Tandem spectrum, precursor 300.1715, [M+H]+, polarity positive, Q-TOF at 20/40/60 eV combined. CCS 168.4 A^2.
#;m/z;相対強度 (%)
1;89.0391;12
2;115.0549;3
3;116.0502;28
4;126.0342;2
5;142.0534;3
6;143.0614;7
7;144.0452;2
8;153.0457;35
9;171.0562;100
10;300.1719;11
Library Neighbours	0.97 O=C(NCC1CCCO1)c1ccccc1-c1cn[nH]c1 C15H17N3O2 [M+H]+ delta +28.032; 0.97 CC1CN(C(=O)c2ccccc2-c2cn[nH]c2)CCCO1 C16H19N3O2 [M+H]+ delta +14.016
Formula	C17H21N3O2
Fragments	171.0562 C10H7N2O+, 153.0457 C10H5N2+, 116.0502 C8H6N+
Smiles	C1COC(CC)CN(C(=O)c2ccccc2-c2cn[nH]c2)C1
